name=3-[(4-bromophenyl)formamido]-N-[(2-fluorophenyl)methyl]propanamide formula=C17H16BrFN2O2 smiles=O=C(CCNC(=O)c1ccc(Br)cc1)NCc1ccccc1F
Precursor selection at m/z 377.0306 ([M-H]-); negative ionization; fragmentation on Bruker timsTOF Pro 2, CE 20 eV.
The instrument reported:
mz:
146.061,158.060,178.067,197.956,250.982,377.031
I(rel):
3,6,9,100,2,92
